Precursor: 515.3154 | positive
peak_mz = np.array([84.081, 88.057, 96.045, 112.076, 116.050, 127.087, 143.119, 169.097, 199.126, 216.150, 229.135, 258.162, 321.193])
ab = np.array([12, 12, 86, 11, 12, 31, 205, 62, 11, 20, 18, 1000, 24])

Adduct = [2M+H]+
Formula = C12H20FN3O2
Fragments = 169.097 C8H13N2O2+, 143.119 C7H15N2O+, 127.087 C6H11N2O+
Smiles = CC(=O)NC1CCCN(C(=O)C2(F)CCNC2)C1
Name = N-[1-(3-fluoropyrrolidine-3-carbonyl)piperidin-3-yl]acetamide
Instrument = Bruker timsTOF Pro 2
Collision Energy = stepped 20/40/60 eV
Ccs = 219.3
